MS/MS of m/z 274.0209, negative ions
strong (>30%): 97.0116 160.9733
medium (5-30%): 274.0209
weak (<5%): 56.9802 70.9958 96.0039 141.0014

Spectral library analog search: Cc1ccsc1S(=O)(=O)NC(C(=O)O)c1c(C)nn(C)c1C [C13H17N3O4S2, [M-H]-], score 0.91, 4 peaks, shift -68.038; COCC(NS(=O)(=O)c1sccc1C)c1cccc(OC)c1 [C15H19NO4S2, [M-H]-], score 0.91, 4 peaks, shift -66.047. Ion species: [M-H]-. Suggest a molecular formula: C10H13NO4S2. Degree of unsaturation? 5. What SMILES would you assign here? S(=O)(=O)(c1ccc(C)s1)N1CCCC1C(=O)O. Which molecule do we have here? 1-[(5-methylthiophen-2-yl)sulfonyl]pyrrolidine-2-carboxylic acid. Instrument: Orbitrap ID-X. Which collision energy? NCE 20/30/60 merged.
